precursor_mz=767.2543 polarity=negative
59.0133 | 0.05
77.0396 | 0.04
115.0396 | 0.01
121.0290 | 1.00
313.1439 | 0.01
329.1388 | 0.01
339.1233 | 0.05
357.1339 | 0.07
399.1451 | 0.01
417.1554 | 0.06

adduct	[M+HCOO]-
neutral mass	722.2575
formula	C38H42O14
fragments	121.0290 C7H5O2-; 77.0396 C6H5-; 59.0133 C2H3O2-
rdbe	18
class	Organic acids and derivatives / Carboxylic acids and derivatives
np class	Terpenoids > Diterpenoids > Jatrophane diterpenoids
smiles	C12(OC(C)=O)C(=O)C(C)C3OC3C(C)(C)C(=O)C(O)C(OC(=O)c3ccccc3)C(=C)C(OC(=O)c3ccccc3)C1C(OC(C)=O)C(C)(O)C2O
name	Kansuinine B
main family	Euphorbiaceae
instrument	Orbitrap ID-X, MSn scans merged into one pseudo-MS2
collision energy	stepped or merged NCE 15/20/40/60
